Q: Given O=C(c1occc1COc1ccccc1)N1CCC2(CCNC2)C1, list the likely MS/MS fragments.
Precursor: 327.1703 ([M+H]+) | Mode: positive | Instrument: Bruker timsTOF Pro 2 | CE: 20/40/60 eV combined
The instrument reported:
327.1715:26[C19H23N2O3+] 233.1296:100[C13H17N2O2+] 136.0399:5[C7H6NO2+] 110.0971:3[C7H12N+] 109.0292:50[C6H5O2+] 108.0815:2[C7H10N+] 96.0816:7[C6H10N+] 95.0501:8[C6H7O+] 94.0660:5[C6H8N+]
CCS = 175.5
